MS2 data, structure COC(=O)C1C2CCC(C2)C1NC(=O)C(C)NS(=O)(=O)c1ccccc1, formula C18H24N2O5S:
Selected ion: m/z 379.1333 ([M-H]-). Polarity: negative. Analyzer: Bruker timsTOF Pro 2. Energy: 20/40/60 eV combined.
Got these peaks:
>30%: 227.0500, 379.1338
5-30%: 92.0511, 141.0017, 156.0126, 182.0283, 347.1076
<5%: 136.0761, 163.0874
Ion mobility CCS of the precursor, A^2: 187.5
